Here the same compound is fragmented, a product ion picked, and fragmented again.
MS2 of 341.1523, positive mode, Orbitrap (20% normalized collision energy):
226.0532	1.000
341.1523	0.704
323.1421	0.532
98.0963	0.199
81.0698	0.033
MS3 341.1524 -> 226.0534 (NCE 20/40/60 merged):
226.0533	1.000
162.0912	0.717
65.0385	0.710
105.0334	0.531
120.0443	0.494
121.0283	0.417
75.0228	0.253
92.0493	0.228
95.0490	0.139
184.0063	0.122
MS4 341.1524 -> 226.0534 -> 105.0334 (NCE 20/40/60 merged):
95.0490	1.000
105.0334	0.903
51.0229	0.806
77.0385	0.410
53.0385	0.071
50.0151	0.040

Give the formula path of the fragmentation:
C16H25N2O4S+ -(C6H13NO)-> C10H12NO3S+ -(C3H7NO2S)-> C7H5O+
Adduct	[M+H]+
Formula	C16H24N2O4S
Smiles	CC(C)NS(=O)(=O)c1ccc(C(=O)N2CCC(C)C(O)C2)cc1
